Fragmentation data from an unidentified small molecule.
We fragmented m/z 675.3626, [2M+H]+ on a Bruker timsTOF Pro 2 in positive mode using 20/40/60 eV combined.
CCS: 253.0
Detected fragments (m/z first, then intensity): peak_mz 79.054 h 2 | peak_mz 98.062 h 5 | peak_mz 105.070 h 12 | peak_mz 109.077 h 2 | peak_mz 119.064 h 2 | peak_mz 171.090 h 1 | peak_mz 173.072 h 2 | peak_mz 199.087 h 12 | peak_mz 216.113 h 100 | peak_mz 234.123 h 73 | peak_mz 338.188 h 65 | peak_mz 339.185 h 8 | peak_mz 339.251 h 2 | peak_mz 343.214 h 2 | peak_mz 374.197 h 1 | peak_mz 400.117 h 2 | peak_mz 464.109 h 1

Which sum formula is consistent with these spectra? C20H23N3O2. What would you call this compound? 6-oxo-N-{2-[(1-phenylethyl)amino]phenyl}piperidine-2-carboxamide. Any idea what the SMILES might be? CC(Nc1ccccc1NC(=O)C1CCCC(=O)N1)c1ccccc1.
